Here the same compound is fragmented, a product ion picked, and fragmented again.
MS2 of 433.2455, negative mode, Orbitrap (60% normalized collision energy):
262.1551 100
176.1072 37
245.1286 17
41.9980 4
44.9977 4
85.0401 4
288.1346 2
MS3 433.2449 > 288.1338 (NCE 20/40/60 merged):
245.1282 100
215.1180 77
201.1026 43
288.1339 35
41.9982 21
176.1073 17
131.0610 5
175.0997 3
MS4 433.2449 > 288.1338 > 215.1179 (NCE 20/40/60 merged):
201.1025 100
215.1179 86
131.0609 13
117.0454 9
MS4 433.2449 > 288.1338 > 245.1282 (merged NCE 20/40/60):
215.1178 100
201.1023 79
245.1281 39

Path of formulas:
C22H33N4O5- -(C7H15NO2)-> C15H18N3O3- -(C2H3NO2)-> C13H15N2O-
C22H33N4O5- -(C7H15NO2)-> C15H18N3O3- -(CHNO)-> C14H17N2O2-
ADDUCT: [M+HCOO]-
FORMULA: C21H32N4O3
SMILES: CC(C)(C)C(=O)Nc1ccc(C(=O)NCCNC(=O)NC2CCCCC2)cc1
